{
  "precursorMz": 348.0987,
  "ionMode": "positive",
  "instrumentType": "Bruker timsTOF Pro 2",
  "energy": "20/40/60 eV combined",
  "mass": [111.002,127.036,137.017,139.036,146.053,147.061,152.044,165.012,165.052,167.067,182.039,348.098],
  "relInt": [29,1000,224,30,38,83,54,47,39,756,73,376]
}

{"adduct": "[M+H]+", "formula": "C17H15F2N3OS", "smiles": "O=C(Cc1cn2ccsc2n1)NC(c1cc(F)ccc1F)C1CC1", "name": "N-[cyclopropyl(2,5-difluorophenyl)methyl]-2-{imidazo[2,1-b][1,3]thiazol-6-yl}acetamide"}
